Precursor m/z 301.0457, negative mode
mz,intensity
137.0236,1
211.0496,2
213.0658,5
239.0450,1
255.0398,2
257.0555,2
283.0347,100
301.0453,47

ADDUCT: [M-H]-
NEUTRAL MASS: 302.0539
CANDIDATE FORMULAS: C9H19ClN2O3S2 (+1.4 ppm), C14H10N2O6 (-3.0 ppm), C14H16ClFO2S (-4.6 ppm); 29 CHNOPSFCl formulas within 5 ppm
FORMULA: C14H10N2O6
SMILES: O=C(O)c1cc(N=Nc2ccc(O)c(C(=O)O)c2)ccc1O
NAME: Olsalazine
INSTRUMENT: Orbitrap ID-X
COLLISION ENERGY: NCE 20
